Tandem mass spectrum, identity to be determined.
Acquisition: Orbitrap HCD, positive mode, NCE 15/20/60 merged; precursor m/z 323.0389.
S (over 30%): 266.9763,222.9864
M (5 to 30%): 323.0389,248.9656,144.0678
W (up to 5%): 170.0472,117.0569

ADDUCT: [M+H]+
FRAGMENTS: 266.9763 C10H8BrN2O2+; 222.9864 C9H8BrN2+; 144.0678 C9H8N2+
FORMULA: C14H15BrN2O2
RDBE: 8
GROUPS: carbamate, benzene ring, pyridine, aryl bromide
SMILES: c1nc2ccc(Br)cc2cc1NC(=O)OC(C)(C)C
NAME: tert-butyl (6-bromoquinolin-3-yl)carbamate
